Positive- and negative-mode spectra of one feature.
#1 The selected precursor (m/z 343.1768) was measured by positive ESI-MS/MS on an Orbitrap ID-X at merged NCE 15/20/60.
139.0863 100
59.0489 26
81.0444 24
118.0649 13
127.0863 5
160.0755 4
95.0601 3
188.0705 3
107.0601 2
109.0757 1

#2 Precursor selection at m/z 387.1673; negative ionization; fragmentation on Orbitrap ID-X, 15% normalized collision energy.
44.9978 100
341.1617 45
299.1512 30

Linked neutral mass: 342.1695 from 343.1768 as [M+H]+; 342.1691 from 387.1673 as [M+HCOO]-
Based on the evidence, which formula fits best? C18H22N4O3. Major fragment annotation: from the [M+HCOO]- precursor, 341.1617 C18H21N4O3-; 299.1512 C16H19N4O2-. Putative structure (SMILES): COCCn1cc(CNC(=O)C2Cc3ccccc3N2C(C)=O)cn1. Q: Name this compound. (2S)-1-acetyl-N-{[1-(2-methoxyethyl)-1H-pyrazol-4-yl]methyl}-2,3-dihydro-1H-indole-2-carboxamide.
